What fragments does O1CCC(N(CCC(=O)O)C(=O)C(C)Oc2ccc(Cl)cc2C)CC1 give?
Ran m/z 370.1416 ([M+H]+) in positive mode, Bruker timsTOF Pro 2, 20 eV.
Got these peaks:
85.065 16 C5H9O+
114.092 8 C6H12NO+
116.071 3 C5H10NO2+
126.056 6 C6H8NO2+
127.062 3 C6H9NO2+
169.042 29 C9H10ClO+
174.113 18 C8H16NO3+
198.070 4 C10H13ClNO+
200.092 4 C9H14NO4+
211.121 4 C11H17NO3+
226.064 9
268.074 100 C13H15ClNO3+
286.085 64 C13H17ClNO4+
310.121 3 C16H21ClNO3+
352.132 14 C18H23ClNO4+
370.143 19 C18H25ClNO5+
CCS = 249.6
